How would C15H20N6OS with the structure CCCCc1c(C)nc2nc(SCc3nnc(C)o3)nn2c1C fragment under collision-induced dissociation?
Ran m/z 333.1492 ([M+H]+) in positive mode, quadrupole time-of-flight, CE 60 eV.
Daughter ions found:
big peaks (> 30 %):
121.076; 147.079; 148.088; 161.083 [C8H9N4+]; 162.091; 164.132; 190.135; 193.055 [C8H9N4S+]
